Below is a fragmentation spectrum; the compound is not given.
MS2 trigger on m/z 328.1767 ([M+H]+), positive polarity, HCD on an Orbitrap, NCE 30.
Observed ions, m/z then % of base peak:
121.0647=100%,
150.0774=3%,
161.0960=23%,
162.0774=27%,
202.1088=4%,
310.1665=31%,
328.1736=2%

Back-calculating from [M+H]+, 328.1767 - 1.0073 yields a neutral mass of 327.1694 Da.
Formula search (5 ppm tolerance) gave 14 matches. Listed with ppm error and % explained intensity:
C17H21N5O2 -0.3 ppm, 100%
C17H29NOS2 +1.1 ppm, 82%
C14H22FN5O3 -3.8 ppm, 98%
Fragment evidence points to C17H21N5O2; deviation -0.3 ppm, 10 rings plus double bonds.
Taking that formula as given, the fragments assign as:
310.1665 C17H20N5O+, loss of water (H2O)
202.1088 C10H12N5+, loss of C7H10O2
162.0774 C7H8N5+, loss of C10H14O2
161.0960 C11H13O+, loss of C6H9N5O
121.0647 C8H9O+, loss of C9H13N5O; methoxybenzyl
Note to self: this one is COc1ccc(CC(C)(O)CNc2ncnc3c2ncn3C)cc1, C17H21N5O2.
